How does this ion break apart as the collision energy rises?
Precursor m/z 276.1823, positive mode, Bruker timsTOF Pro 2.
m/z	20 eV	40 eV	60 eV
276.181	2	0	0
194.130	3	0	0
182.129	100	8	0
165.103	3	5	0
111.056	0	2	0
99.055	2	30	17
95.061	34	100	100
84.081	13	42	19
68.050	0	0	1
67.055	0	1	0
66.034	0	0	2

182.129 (C9H16N3O+) rules the low-energy spectrum, and 95.061 (C5H7N2+) rules the high-energy one.
Anyone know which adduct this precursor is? [M+H]+. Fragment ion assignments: 182.129 C9H16N3O+, 99.055 C4H7N2O+, 95.061 C5H7N2+, 84.081 C5H10N+. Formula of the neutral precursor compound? C14H21N5O. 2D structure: Cc1n[nH]cc1CNC1CCCC1Oc1cnn(C)c1.
